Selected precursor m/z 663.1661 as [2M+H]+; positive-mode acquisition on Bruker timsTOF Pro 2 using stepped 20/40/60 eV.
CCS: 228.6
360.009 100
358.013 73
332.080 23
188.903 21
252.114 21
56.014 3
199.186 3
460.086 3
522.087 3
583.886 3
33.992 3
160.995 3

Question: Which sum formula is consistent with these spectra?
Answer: C16H14FN3O2S
Question: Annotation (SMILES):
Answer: c12cc(S(N)(=O)=O)ccc1CCN2Cc1ccc(F)cc1C#N
Question: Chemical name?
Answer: 1-[(2-cyano-4-fluorophenyl)methyl]-2,3-dihydro-1H-indole-6-sulfonamide
